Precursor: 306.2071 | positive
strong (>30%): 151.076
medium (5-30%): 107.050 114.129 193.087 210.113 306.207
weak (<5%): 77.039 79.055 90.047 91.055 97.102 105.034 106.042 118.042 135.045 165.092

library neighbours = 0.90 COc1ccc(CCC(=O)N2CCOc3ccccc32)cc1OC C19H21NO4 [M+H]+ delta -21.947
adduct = [M+H]+
formula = C18H27NO3
fragments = 210.113 C11H16NO3+; 193.087 C11H13O3+; 151.076 C9H11O2+; 114.129 C7H16N+; 107.050 C7H7O+
smiles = COc1ccc(CCC(=O)NC2CCCCCC2)cc1OC
instrument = Bruker timsTOF Pro 2
collision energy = 20/40/60 eV combined
ccs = 180.4
